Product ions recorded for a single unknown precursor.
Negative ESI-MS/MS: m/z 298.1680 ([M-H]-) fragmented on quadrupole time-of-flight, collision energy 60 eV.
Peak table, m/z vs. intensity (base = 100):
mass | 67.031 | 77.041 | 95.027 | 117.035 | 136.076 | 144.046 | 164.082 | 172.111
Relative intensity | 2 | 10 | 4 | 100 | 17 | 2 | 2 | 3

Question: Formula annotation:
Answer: C16H21N5O
Question: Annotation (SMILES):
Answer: CC1CCC(c2ccccc2)N(C(=O)CCc2nn[nH]n2)C1
Question: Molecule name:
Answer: 1-(5-methyl-2-phenylpiperidin-1-yl)-3-(2H-1,2,3,4-tetrazol-5-yl)propan-1-one
